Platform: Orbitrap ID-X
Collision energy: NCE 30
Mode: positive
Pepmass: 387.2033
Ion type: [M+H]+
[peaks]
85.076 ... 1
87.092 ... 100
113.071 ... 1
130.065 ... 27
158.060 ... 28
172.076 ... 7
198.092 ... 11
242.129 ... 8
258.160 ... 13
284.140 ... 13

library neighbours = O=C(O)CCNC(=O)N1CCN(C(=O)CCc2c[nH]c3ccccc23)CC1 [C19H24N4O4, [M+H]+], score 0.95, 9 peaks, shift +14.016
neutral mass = 386.1954
formula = C20H26N4O4
fragments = 284.140 C16H18N3O2+; 130.065 C9H8N+; 87.092 C4H11N2+
smiles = COC(=O)C(C)NC(=O)N1CCN(C(=O)CCc2c[nH]c3ccccc23)CC1
name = (S)-methyl 2-(4-(3-(1H-indol-3-yl)propanoyl)piperazine-1-carboxamido)propanoate
